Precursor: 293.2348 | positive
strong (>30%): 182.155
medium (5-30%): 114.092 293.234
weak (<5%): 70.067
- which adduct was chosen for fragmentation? [M+H]+
- Give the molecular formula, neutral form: C16H28N4O
- Assign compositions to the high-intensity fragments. 182.155 C11H20NO+, 114.092 C6H12NO+, 70.067 C4H8N+
- Resolved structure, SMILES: CCn1c(C)nnc1CN(CC1CCCO1)C1CCCC1
- Instrument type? Bruker timsTOF Pro 2
- Which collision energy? 20/40/60 eV combined
